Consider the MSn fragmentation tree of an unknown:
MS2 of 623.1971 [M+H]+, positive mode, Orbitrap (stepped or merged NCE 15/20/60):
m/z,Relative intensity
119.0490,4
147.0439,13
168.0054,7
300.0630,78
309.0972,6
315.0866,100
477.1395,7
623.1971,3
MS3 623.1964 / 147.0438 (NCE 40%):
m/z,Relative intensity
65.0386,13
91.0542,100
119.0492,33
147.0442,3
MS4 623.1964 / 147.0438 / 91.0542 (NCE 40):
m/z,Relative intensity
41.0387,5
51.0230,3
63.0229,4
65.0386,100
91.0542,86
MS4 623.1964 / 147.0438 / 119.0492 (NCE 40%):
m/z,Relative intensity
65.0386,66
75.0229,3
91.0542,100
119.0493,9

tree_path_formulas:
C29H35O15+, minus C20H28O13 gives C9H7O2+, minus C2O2 gives C7H7+
C29H35O15+, minus C20H28O13 gives C9H7O2+, minus CO gives C8H7O+
1. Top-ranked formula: C29H34O15
2. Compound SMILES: COc1ccc(-c2cc(=O)c3c(O)c(OC)c(OC4OC(CO)C(O)C(O)C4OC4OC(C)C(O)C(O)C4O)cc3o2)cc1
